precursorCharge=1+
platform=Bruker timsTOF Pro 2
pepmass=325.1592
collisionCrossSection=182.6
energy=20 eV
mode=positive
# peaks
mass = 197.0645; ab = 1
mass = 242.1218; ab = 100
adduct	[M+H]+
candidate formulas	C9H24N8OS2 (+1.5 ppm), C16H24N2O3S (+3.6 ppm), C18H22F2O3 (-5.5 ppm), C11H22F2N6OS (-7.6 ppm), C9H21FN8O2S (+8.3 ppm); 39 CHNOPSFCl formulas within 10 ppm
formula	C16H24N2O3S
smiles	C=CCNC(=O)NCCS(=O)(=O)c1ccc(C(C)(C)C)cc1
name	1-[2-(4-tert-butylbenzenesulfonyl)ethyl]-3-(prop-2-en-1-yl)urea
